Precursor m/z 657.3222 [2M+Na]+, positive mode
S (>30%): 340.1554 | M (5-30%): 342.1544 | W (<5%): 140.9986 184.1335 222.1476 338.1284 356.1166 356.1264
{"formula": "C15H27NO4S", "fragments": "340.1554 C15H27NNaO4S+; 222.1476 C11H21NNaO2+; 140.9986 C4H6NaO2S+", "rdbe": "3", "smiles": "COCCN(C(=O)CCC1CCCC1)C1CCS(=O)(=O)C1", "instrument": "Bruker timsTOF Pro 2", "collision_energy": "60 eV", "ccs": "255.6"}
